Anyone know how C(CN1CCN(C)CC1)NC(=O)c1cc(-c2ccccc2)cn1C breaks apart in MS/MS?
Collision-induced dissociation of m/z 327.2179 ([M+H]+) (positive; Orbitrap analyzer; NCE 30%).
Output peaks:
above 30% of base peak: m/z 227.1181 [C14H15N2O+]
5-30%: m/z 170.1288 [C8H16N3O+],184.0759 [C12H10NO+],327.2182 [C19H27N4O+]
below 5%: m/z 101.1072 [C5H13N2+],127.1229 [C7H15N2+]
